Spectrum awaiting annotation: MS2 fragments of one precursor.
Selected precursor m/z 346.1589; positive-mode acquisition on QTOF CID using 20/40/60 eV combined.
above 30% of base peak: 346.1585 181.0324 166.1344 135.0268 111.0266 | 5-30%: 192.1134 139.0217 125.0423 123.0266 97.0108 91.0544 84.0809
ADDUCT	[M+H]+
FORMULA	C18H23N3O2S
SMILES	Cc1cnn(C2CCCN(C(=O)CC3OCCc4ccsc43)C2)c1
